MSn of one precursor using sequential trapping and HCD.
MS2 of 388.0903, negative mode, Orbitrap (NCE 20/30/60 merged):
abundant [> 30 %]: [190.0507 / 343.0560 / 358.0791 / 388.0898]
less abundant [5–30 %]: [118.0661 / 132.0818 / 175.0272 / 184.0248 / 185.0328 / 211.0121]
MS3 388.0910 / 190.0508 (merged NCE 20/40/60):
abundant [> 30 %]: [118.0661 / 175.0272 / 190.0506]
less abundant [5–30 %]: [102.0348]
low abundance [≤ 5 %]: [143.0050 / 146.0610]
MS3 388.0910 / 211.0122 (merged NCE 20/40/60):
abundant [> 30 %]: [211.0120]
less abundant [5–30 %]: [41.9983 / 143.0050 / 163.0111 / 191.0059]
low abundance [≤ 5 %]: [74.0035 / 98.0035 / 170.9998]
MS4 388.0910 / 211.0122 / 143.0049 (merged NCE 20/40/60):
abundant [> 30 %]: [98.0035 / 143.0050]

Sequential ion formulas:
C19H13F3N3O3-, minus C9H5F3N2 gives C10H8NO3-
C19H13F3N3O3-, minus C10H11NO2 gives C9H2F3N2O-
ADDUCT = [M-H]-
FORMULA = C19H14F3N3O3
SMILES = CN1C(=O)N(c2ccc(C#N)c(C(F)(F)F)c2)C(=O)C1(CO)c1ccccc1
